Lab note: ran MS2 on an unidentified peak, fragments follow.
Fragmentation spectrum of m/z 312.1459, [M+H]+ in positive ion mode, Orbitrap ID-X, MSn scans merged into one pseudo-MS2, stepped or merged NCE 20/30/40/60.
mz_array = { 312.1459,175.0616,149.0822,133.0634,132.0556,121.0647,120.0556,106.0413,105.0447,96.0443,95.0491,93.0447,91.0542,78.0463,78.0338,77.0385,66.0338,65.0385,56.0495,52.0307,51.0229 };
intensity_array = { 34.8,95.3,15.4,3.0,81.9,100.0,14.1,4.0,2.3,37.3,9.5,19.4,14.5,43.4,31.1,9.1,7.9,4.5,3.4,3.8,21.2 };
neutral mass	311.1382
precursor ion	C16H18N5O2+
fragments	175.0616 C8H7N4O+, 149.0822 C7H9N4+, 132.0556 C7H6N3+, 121.0647 C8H9O+, 78.0463 C6H6+
diagnostic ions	121.0647 = methoxybenzyl, 91.0542 = benzyl/tropylium, 77.0385 = phenyl
formula	C16H17N5O2
rdbe	11
groups	methoxy, urea, benzene ring, pyridine
smiles	COc1ccc(CNC(=O)NCc2nnc3ccccn23)cc1
